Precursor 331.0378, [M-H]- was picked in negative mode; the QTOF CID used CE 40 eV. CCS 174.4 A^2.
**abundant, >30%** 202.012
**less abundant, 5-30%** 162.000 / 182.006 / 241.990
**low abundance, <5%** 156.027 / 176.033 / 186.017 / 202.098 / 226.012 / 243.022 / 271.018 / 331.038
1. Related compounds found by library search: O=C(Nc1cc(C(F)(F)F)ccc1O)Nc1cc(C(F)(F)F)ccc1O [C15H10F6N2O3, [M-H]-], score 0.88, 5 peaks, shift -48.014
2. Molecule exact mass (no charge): 332.0442
3. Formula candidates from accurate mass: C13H11F3N2O3S (+2.5 ppm), C13H14F2N2O2S2 (-4.2 ppm), C10H18ClFN2O3S2 (+5.8 ppm), C14H10FN4O3P (-7.2 ppm), C10H7F3N6O4 (-9.1 ppm); 112 CHNOPSFCl formulas within 10 ppm
4. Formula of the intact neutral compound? C13H11F3N2O3S
5. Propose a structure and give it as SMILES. COCc1nc(C(=O)Nc2cc(C(F)(F)F)ccc2O)cs1
